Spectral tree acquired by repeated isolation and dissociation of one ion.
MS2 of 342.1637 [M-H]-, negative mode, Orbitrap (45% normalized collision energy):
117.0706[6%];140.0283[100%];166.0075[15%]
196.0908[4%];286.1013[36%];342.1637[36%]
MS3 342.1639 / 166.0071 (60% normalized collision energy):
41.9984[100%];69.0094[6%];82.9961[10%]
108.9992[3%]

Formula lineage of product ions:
C19H24N3OS-, minus C13H20 gives C6H4N3OS-
Molecular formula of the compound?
C19H25N3OS
Write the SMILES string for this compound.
CCC(C(=O)Nc1c2c(nn1C(C)(C)C)CSC2)c1ccccc1
